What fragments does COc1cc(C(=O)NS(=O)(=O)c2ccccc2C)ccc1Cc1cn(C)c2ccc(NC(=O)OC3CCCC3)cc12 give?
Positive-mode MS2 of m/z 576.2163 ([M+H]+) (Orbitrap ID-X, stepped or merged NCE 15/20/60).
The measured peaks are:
# mz,relative abundance
91.054,25
109.065,8
119.049,87
137.060,11
146.084,15
159.091,30
160.099,8
185.071,38
233.107,11
250.110,10
265.133,64
311.139,25
319.108,8
355.128,100
423.191,12
464.164,19
